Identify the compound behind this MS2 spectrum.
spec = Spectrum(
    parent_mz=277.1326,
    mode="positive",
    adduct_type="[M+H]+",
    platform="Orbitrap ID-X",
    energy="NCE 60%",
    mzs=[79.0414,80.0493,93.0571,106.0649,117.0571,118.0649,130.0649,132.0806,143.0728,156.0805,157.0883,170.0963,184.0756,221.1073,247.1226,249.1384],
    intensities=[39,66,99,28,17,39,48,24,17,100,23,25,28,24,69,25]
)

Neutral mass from [M+H]+: 277.1326 - 1.0073 = 276.1253 Da.
5 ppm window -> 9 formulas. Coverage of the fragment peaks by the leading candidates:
C8H14F2N8O -2.0 ppm, 100%
C11H13FN8 +2.2 ppm, 82%
C18H16N2O -3.4 ppm, 100%
C10H18ClFN6 -4.4 ppm, 66%
Candidate C18H16N2O preferred (-3.4 ppm, RDBE 12); candidates such as C8H14F2N8O achieve the same coverage only with more heteroatom kinds.
Given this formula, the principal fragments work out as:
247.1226 C17H15N2+, loss of formaldehyde (CH2O)
184.0756 C12H10NO+, loss of C6H7N
156.0805 C11H10N+, loss of C7H7NO
130.0649 C9H8N+, loss of C9H9NO
118.0649 C8H8N+, loss of C10H9NO
80.0493 C5H6N+, loss of C13H11NO
79.0414 C5H5N+, loss of C13H12NO
Matched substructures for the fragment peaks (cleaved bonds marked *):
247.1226 *C(=Cc1ccncc1)CCCC(*)=Cc1ccncc1
It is SC66, C18H16N2O; SMILES string C1CCC(=Cc2ccncc2)C(=O)C1=Cc1ccncc1.
Q: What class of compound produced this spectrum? Pyridines and derivatives
